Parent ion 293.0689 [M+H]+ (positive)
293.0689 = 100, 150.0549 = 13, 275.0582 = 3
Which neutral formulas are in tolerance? C14H13ClN2O3 (+0.5 ppm), C12H9FN4O4 (+2.9 ppm), C8H14ClN6O2P (+4.1 ppm), C12H17FO3S2 (+4.5 ppm), C12H12N4O3S (-4.8 ppm); 29 CHNOPSFCl formulas within 5 ppm. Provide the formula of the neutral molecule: C14H13ClN2O3. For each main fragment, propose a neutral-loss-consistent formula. 150.0549 C8H8NO2+. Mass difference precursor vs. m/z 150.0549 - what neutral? C6H6ClNO. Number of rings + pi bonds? 9. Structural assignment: CCc1cc(C(=O)Nc2ccc(Cl)cc2O)cc(=O)[nH]1. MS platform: Orbitrap ID-X. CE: 20% (normalized).
